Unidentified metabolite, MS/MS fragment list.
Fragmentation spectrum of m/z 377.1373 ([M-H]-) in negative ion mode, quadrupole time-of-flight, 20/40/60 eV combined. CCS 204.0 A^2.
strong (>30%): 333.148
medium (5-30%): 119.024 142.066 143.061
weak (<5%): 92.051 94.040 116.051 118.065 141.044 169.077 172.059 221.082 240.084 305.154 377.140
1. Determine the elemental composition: C19H18N6O3
2. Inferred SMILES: N1(c2ncccn2)CCN(C(=O)c2cc(C(=O)O)nn2-c2ccccc2)CC1
